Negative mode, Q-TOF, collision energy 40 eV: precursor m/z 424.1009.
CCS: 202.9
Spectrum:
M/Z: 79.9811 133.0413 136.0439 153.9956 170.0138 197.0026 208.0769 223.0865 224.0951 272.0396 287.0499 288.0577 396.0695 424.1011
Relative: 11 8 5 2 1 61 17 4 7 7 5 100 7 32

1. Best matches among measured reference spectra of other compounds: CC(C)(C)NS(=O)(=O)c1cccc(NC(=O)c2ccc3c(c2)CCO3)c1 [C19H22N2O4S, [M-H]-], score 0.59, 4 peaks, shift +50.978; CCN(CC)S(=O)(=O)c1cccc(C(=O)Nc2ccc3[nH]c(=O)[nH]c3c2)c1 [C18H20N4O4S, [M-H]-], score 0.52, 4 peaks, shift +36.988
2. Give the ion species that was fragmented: [M-H]-
3. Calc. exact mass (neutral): 425.1079
4. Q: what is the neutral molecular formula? C18H23N3O5S2
5. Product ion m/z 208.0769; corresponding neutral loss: C4H12N2O4S2
6. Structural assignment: O=S(=O)(c1cc(C(=O)Nc2cccc(S(N)(=O)=O)c2)ccc1C)N(CC)CC
